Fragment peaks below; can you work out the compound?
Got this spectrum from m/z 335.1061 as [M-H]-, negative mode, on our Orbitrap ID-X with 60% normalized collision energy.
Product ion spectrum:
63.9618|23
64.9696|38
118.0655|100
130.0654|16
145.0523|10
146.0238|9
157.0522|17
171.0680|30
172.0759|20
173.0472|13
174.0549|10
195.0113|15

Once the [M-H]- adduct is accounted for, M = 335.1061 + 1.0073 = 336.1134 Da.
The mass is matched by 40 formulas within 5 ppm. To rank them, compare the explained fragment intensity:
C10H21N6O3PS +0.1 ppm, 100%
C9H17FN8O3S +1.6 ppm, 100%
C16H20N2O4S -3.0 ppm, 100%
C14H19F3N2O2S +4.3 ppm, 95%
Candidate C16H20N2O4S preferred (-3.0 ppm, RDBE 8); candidates such as C10H21N6O3PS achieve the same coverage only with more heteroatom kinds.
My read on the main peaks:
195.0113 C9H7O3S-, loss of C7H12N2O
172.0759 C11H10NO-, loss of C5H9NO3S
157.0522 C10H7NO-, loss of C6H12NO3S
130.0654 C9H8N-, loss of C7H11NO4S
64.9696 HO2S-, loss of C16H18N2O2
63.9618 O2S-, loss of C16H19N2O2
Assign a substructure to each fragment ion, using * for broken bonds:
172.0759 *c1ccc(-c2c(C)noc2C)cc1
These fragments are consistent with 4-(3,5-DIMETHYL-1,2-OXAZOL-4-YL)-N-[(OXOLAN-2-YL)METHYL]BENZENE-1-SULFONAMIDE, C16H20N2O4S (c1(C)noc(C)c1-c1ccc(S(=O)(=O)NCC2CCCO2)cc1).
